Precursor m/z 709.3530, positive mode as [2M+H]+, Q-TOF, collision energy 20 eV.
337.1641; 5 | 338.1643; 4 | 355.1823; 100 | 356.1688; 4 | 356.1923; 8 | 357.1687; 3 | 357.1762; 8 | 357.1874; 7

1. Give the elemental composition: C16H26N4O3S
2. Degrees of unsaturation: 6
